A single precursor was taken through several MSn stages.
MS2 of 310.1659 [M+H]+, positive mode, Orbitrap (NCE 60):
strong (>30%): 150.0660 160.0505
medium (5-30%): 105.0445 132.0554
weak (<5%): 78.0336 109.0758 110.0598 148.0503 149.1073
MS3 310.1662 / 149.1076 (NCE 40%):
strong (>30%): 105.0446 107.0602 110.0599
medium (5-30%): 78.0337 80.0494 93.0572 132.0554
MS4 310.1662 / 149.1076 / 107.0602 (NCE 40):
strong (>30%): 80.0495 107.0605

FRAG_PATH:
C17H20N5O+, minus C8H7N3O gives C9H13N2+, minus C3H6 gives C6H7N2+
1. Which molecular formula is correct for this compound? C17H19N5O
2. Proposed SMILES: N(Cc1ccccn1)(C(=O)c1cnc2n[nH]c(C)c2c1)C(C)C
